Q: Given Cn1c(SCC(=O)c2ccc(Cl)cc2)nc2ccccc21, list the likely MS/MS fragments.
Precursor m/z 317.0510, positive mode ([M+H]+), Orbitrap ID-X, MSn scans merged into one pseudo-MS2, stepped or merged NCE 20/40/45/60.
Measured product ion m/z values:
# mz|Abundance|annotation
77.038|9|C6H5+
95.049|6|
103.042|5|
104.049|14|
118.052|16|C7H6N2+
119.060|17|C7H7N2+
125.015|18|C7H6Cl+
130.052|6|C8H6N2+
131.060|44|C8H7N2+
163.032|12|C8H7N2S+
164.040|100|C8H8N2S+
317.051|48|C16H14ClN2OS+
